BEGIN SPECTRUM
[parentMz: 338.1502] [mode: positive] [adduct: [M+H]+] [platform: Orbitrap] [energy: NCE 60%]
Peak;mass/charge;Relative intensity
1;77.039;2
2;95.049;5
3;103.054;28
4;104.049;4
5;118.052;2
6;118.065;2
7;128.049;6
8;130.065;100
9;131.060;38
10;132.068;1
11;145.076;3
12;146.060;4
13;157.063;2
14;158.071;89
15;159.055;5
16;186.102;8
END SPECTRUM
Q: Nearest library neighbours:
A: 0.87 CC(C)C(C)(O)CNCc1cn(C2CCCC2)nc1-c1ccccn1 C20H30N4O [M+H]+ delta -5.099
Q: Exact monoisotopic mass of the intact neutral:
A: 337.1426
Q: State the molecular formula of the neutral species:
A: C19H19N3O3
Q: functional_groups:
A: aldehyde; phenol; benzene ring; pyridine; pyrazole
Q: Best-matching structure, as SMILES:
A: CC(C)n1nccc1-c1ncccc1COc1cccc(O)c1C=O
Q: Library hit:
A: Voxelotor
